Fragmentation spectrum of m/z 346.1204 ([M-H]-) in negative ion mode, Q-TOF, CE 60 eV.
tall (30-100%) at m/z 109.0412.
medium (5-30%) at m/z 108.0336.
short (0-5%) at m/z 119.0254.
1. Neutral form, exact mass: 347.1270
2. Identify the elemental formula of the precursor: C20H16N3O3-
3. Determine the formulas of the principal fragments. 119.0254 C6H3N2O-; 109.0412 C5H5N2O-; 108.0336 C5H4N2O-
4. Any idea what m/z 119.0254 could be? C6H3N2O-
5. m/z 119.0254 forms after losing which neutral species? C14H13NO2
6. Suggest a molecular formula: C20H17N3O3
7. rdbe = 14
8. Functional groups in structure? amide, benzene ring, pyridine
9. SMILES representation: c1(NC(=O)CNC(=O)c2ccc(-c3ccccc3)cc2)cnccc1O
